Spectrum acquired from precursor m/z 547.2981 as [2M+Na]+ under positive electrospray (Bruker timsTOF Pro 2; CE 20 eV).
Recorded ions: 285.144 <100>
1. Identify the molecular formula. C12H18N6O
